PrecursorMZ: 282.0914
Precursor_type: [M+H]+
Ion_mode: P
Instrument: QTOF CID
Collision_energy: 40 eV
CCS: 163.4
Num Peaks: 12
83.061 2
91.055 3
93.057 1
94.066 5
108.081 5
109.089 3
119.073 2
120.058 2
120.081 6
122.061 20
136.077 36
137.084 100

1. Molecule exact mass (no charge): 281.0834
2. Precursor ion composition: C12H16N3O3S+
3. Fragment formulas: 137.084 C8H11NO+; 136.077 C8H10NO+; 122.061 C7H8NO+; 120.081 C8H10N+; 108.081 C7H10N+
4. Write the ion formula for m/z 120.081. C8H10N+
5. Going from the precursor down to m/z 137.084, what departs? C4H5N2O2S
6. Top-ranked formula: C12H15N3O3S
7. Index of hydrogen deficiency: 7
8. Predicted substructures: phenol, aniline nitrogen, sulfonamide, benzene ring, imidazole
9. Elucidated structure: Cc1ccc(NS(=O)(=O)c2cn(C)cn2)c(C)c1O
